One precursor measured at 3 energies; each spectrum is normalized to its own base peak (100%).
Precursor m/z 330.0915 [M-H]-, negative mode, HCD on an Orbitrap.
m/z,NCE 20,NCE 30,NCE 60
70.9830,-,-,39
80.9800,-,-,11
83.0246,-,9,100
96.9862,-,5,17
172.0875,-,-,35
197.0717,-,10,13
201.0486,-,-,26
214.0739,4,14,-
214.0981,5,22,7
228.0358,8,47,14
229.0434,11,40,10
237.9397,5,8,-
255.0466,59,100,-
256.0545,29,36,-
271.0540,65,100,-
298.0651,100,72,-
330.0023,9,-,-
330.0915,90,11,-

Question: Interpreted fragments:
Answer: 298.0651 C15H12N3O2S-, 271.0540 C14H11N2O2S-, 256.0545 C13H10N3OS-, 229.0434 C12H9N2OS-, 228.0358 C12H8N2OS-, 201.0486 C11H9N2S-, 96.9862 C3HN2S-
Question: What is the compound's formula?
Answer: C16H17N3O3S
Question: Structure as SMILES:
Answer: COc1cccc2c1N(C(=O)c1csc(NC(C)=O)n1)CCC2
